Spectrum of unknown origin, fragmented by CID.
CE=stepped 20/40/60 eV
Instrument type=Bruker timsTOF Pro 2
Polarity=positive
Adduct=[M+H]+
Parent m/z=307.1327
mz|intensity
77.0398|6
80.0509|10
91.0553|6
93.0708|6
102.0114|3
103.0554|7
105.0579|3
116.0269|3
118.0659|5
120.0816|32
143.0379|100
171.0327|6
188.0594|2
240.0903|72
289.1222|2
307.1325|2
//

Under [M+H]+, neutral M equals 307.1327 - 1.0073 = 306.1254 Da.
formula_candidates=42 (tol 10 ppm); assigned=C15H19ClN4O; error=+2.2 ppm; rdbe=8
Explaining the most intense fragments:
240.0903 C11H15ClN3O+, loss of C4H5N
171.0327 C7H8ClN2O+, loss of C8H12N2
143.0379 C6H8ClN2+, loss of C9H12N2O
120.0816 C8H10N+, loss of C7H10ClN3O
103.0554 C8H7+, loss of C7H13ClN4O
93.0708 C7H9+, loss of C8H11ClN4O
91.0553 C7H7+, loss of C8H13ClN4O
80.0509 C5H6N+, loss of C10H14ClN3O
77.0398 C6H5+, loss of C9H15ClN4O
Cleavage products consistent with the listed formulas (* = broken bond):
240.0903 *C1CCCN1C(=O)Cn1nc(C)c(Cl)c1C
171.0327 *C(=O)Cn1nc(C)c(Cl)c1C
143.0379 *Cn1nc(C)c(Cl)c1C
120.0816 *CCCC(*)c1ccc[nH]1
Candidate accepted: Cc1nn(CC(=O)N2CCCC2c2ccc[nH]2)c(C)c1Cl, C15H19ClN4O.
Spatial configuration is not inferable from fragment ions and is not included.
